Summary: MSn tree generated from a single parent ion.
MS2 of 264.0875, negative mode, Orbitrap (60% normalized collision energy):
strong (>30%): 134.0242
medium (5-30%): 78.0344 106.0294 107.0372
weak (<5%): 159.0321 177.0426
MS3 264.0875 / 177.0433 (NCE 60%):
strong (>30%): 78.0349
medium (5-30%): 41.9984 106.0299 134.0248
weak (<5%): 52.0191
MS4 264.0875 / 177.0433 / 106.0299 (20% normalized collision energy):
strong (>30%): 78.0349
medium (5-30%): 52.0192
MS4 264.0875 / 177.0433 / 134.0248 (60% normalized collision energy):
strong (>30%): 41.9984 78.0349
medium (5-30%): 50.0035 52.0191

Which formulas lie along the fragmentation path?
C13H14NO5-, minus C4H7O2 gives C9H7NO3-, minus C3H3O2 gives C6H4NO-
C13H14NO5-, minus C4H7O2 gives C9H7NO3-, minus C2H3O gives C7H4NO2-
adduct: [M-H]-
formula: C13H15NO5
smiles: O=C(Nc1ccc(OC)cc1C(=O)O)C1CCCO1
name: 5-methoxy-2-[(2S)-oxolane-2-amido]benzoic acid
